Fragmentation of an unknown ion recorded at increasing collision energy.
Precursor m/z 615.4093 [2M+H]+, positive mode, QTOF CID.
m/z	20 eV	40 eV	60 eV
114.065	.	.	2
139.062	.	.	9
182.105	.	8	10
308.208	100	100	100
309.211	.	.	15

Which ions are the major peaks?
308.208 C15H26N5O2+
What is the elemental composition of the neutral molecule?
C15H25N5O2
Top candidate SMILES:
CCCCC(CC)C(=O)N(C)Cc1nnc2n1CCNC2=O
